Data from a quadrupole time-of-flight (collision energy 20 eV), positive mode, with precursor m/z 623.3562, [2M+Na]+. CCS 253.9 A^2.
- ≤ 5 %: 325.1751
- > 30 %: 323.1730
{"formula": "C18H24N2O2", "precursor_ion": "C36H48N4NaO4+", "fragments": "323.1730 C18H24N2NaO2+"}
